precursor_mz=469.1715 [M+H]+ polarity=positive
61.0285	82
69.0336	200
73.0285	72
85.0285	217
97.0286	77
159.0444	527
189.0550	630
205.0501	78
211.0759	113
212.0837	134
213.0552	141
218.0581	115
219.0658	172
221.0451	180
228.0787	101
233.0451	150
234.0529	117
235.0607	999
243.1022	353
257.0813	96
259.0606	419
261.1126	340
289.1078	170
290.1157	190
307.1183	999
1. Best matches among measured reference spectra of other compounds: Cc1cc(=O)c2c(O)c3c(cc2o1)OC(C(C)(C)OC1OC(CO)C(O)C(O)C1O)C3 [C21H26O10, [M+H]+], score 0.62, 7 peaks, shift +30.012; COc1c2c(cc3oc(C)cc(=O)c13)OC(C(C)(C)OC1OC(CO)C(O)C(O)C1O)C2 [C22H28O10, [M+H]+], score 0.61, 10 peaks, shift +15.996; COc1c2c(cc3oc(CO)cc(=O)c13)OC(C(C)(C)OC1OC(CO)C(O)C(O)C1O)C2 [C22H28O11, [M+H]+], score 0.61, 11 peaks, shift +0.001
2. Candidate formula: C22H28O11
3. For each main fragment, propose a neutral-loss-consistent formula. 307.1183 C16H19O6+, 235.0607 C12H11O5+, 189.0550 C11H9O3+
4. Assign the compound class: Organoheterocyclic compounds > Benzopyrans > 1-benzopyrans
5. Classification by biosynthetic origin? Polyketides > Chromanes > Chromones
6. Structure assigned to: Prim-O-glucosylcimifugin
7. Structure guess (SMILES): COc1c2c(cc3oc(COC4OC(CO)C(O)C(O)C4O)cc(=O)c13)OC(C(C)(C)O)C2
8. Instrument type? Orbitrap ID-X
9. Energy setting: NCE 60
